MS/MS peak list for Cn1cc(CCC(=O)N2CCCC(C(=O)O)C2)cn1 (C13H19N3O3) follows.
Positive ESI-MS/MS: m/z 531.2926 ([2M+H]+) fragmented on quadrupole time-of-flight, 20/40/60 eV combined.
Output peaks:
Weak [≤ 5 %]: 140.072 [C7H10NO2+],220.144 [C12H18N3O+] | Medium [5–30 %]: 130.087 [C6H12NO2+],137.072 [C7H9N2O+],248.140 [C13H18N3O2+] | Strong [> 30 %]: 266.151 [C13H20N3O3+]
